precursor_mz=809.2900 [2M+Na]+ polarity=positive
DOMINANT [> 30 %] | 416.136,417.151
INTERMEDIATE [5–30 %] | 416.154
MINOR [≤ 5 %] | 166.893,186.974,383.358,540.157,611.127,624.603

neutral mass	393.1511
formula	C22H23N3O2S
instrument	Bruker timsTOF Pro 2
collision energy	20 eV
ccs	298.1
